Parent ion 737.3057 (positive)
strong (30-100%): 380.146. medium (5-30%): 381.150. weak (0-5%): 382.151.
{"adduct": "[2M+Na]+", "formula": "C20H23NO5", "rdbe": "10", "smiles": "Cc1oc(CN(C)C(=O)C2CCCOC2c2ccccc2)cc1C(=O)O", "instrument": "Bruker timsTOF Pro 2", "collision_energy": "20/40/60 eV combined", "ccs": "259.6"}
